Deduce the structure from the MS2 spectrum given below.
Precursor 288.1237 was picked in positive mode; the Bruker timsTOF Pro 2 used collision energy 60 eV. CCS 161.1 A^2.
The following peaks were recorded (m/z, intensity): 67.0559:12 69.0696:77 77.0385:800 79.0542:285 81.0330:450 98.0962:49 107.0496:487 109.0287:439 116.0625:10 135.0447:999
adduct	[M+H-NH3]+
formula	C16H20N2O4
name	2-[N-cyclopentyl-1-(2,3-dihydro-1,4-benzodioxin-2-yl)formamido]acetamide
smiles	NC(=O)CN(C(=O)C1COc2ccccc2O1)C1CCCC1
